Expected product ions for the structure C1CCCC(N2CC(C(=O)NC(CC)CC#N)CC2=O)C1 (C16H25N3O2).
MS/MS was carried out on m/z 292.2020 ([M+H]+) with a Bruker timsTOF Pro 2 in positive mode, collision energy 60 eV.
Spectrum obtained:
ProductMz | RelativeIntensity | label
67.0420 | 12 | C4H5N+
72.0449 | 51 | C3H6NO+
82.0292 | 42 | C4H4NO+
82.0651 | 100 | C5H8N+
83.0131 | 20 | C4H3O2+
83.0855 | 52 | C6H11+
84.0446 | 69 | C4H6NO+
100.0398 | 76 | C4H6NO2+
112.0403 | 18 | C5H6NO2+
112.0762 | 15 | C6H10NO+
123.0697 | 13 | C7H9NO+
140.0714 | 13 | C7H10NO2+
Collision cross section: 170.7
